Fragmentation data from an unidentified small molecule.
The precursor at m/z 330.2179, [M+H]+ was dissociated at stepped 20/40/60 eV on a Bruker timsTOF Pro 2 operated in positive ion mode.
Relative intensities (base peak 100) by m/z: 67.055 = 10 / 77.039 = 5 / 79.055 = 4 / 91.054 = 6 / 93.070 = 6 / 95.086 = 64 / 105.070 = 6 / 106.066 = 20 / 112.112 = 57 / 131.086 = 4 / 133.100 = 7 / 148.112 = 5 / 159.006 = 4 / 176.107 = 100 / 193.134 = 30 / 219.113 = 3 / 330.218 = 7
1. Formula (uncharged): C19H27N3O2
2. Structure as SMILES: CC(C)C(=O)Nc1cccc(CNC(=O)NCC2CC=CCC2)c1
